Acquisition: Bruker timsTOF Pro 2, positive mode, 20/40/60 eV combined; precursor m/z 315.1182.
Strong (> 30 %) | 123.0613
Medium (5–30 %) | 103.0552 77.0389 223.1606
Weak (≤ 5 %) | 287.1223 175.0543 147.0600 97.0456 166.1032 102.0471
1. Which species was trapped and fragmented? [M+H]+
2. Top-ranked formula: C14H19FN2O3S
3. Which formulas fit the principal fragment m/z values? 287.1223 C13H20FN2O2S+, 123.0613 C8H8F+, 77.0389 C6H5+
4. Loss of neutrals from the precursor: CO (carbon monoxide) to 287.1223
5. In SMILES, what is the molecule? CCC1C(=O)NCCN1S(=O)(=O)Cc1ccc(C)cc1F
